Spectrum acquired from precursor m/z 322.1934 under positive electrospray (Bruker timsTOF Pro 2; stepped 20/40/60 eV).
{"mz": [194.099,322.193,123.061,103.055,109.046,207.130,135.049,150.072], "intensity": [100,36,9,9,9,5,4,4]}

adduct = [M+H]+
neutral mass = 321.1853
precursor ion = C17H25FN3O2+
fragments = 207.130 C12H16FN2+; 194.099 C11H13FNO+; 150.072 C9H9FN+; 135.049 C8H6FN+; 109.046 C7H6F+
diagnostic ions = 109.046 = fluorobenzyl
formula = C17H24FN3O2
rdbe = 7
groups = amide; primary amine; tertiary amine; benzene ring; piperidine; morpholine; aryl fluoride
smiles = C1COCCN1C(C(=O)N1CCCC(N)C1)c1cccc(F)c1
name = 1-(3-aminopiperidin-1-yl)-2-(3-fluorophenyl)-2-(morpholin-4-yl)ethan-1-one
